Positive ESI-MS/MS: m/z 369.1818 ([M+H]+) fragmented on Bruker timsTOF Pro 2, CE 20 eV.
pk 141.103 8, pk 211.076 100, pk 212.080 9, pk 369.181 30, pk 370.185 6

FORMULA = C21H24N2O4
FRAGMENTS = 211.076 C14H11O2+, 141.103 C7H13N2O+
SMILES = CNC(=O)CC1CN(C(=O)c2ccccc2-c2ccccc2OC)CC1O
NAME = rac-2-[(3R,4S)-4-hydroxy-1-{2'-methoxy-[1,1'-biphenyl]-2-carbonyl}pyrrolidin-3-yl]-N-methylacetamide
